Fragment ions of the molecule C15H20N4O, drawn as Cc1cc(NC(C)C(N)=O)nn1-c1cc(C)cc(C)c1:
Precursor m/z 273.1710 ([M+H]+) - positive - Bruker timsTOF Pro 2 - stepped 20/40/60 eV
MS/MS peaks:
strong (>30%): 228.1512
medium (5-30%): 273.1719 158.0972 145.0880 144.0816
weak (<5%): 185.1077 170.0859
